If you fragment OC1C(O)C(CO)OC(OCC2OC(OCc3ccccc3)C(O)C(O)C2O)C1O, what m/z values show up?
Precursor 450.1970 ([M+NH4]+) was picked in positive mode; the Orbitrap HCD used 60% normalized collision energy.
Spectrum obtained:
53.038/3
55.018/3
57.033/6
61.028/9
69.033/19
73.028/3
81.033/8
85.028/69
91.054/100
97.028/27
109.028/6
127.039/5
